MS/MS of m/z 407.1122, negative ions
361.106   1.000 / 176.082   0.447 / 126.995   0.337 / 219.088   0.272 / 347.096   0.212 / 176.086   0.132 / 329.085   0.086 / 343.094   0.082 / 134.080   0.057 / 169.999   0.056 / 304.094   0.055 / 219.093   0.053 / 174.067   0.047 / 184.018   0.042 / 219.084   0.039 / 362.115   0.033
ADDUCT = [M+HCOO]-
CANDIDATE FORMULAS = C17H19ClN4O3 (-1.6 ppm), C10H24ClN4O6P (+5.0 ppm), C15H18N6O3S (-5.8 ppm), C14H26Cl2F2N2S (-6.0 ppm), C13H23ClN6S2 (+7.1 ppm); 115 CHNOPSFCl formulas within 10 ppm
FORMULA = C17H19ClN4O3
PRECURSOR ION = C18H20ClN4O5-
GROUPS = amide; methoxy; benzene ring; pyrazole; aryl chloride
SMILES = COc1cc(Cl)ccc1C(=O)NCC1CCn2ncc(C(N)=O)c2C1
INSTRUMENT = Bruker timsTOF Pro 2
COLLISION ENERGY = 40 eV
CCS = 192.8
